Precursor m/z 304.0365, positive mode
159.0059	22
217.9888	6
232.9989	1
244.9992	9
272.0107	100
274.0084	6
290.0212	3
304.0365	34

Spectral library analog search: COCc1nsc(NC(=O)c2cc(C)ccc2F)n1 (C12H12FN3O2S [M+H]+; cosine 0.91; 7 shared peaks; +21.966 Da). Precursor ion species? [M+H]+. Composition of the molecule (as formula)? C11H8F3N3O2S. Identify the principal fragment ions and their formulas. 272.0107 C10H5F3N3OS+, 159.0059 C7H2F3O+. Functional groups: amide; methoxy; benzene ring; aryl fluoride. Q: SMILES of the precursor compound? COCc1nsc(NC(=O)c2cc(F)c(F)cc2F)n1. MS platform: Bruker timsTOF Pro 2. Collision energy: 20 eV. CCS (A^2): 157.2.
